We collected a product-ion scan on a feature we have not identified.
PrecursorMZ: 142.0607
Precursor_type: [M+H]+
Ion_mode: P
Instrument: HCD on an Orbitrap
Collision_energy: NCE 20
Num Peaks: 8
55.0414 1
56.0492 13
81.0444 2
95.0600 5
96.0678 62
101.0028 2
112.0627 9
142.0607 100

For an [M+H]+ ion, the uncharged species has mass 142.0607 - 1.0073 = 141.0534 Da.
No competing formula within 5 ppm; C5H7N3O2 fits at -2.9 ppm with RDBE 4.
Fragment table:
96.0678 C5H8N2+, loss of a nitro radical (NO2)
95.0600 C5H7N2+, loss of HNO2
Final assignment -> dimetridazole, C5H7N3O2, Cc1ncc([N+](=O)[O-])n1C
What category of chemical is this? Imidazoles
